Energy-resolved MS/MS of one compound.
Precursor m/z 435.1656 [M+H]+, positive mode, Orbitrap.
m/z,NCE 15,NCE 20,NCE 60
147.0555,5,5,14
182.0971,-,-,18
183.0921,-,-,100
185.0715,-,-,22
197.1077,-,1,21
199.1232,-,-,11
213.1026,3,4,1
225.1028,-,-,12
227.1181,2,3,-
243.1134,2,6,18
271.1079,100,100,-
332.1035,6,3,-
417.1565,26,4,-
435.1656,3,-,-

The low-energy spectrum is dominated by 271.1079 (C15H15N2O3+), the high-energy spectrum by 183.0921 (C12H11N2+).
{"formula": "C23H22N4O5", "smiles": "O=c1c2ccccc2ncn1C(CC1(O)c2ccccc2N2C(=O)C(C)(C)NC21)C(=O)O", "name": "Tryptoquivaline Q"}
